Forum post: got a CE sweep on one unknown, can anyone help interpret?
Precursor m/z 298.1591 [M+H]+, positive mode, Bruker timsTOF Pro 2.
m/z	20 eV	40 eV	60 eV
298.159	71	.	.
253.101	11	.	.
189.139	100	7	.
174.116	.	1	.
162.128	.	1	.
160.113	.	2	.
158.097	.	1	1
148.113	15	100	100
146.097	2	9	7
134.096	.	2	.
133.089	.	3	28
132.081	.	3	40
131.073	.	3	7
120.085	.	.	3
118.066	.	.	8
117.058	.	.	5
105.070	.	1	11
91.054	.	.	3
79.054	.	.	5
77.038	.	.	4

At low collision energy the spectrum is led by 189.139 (C12H17N2+); at high energy, 148.113 (C10H14N+) takes over.
- Give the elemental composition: C14H23N3O2S
- Title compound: 4-(2,4-dimethylphenyl)-N,N-dimethylpiperazine-1-sulfonamide
- Which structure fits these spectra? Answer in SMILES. Cc1ccc(N2CCN(S(=O)(=O)N(C)C)CC2)c(C)c1
